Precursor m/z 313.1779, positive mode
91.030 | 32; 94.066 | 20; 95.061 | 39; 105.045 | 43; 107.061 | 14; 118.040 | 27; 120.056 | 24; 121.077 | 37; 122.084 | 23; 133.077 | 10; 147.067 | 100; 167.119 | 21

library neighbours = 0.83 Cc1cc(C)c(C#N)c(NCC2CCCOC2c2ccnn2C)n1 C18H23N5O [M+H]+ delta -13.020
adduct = [M+H-H2O]+
neutral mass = 330.1804
formula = C16H22N6O2
fragments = 147.067 C7H7N4+, 105.045 C6H5N2+, 95.061 C5H7N2+
smiles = Cc1cc(C)n(CC(=O)NC2CCOCC2Nc2ccncn2)n1
instrument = Bruker timsTOF Pro 2
collision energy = 60 eV
ccs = 167.9
